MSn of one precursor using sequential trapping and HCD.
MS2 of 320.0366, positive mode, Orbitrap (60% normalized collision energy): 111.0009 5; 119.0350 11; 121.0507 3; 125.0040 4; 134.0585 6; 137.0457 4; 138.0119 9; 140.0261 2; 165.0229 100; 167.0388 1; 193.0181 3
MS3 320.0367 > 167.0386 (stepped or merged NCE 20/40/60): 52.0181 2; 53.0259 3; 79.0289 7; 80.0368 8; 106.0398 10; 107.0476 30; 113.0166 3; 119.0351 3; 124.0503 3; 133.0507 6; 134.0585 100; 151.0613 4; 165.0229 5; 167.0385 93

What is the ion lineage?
C13H11ClN5OS+ -(C7H4ClNO)-> C6H7N4S+
1. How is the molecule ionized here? [M+H]+
2. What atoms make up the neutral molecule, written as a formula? C13H10ClN5OS
3. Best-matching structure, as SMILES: O=C(CSc1ncnc2nc[nH]c12)Nc1ccccc1Cl
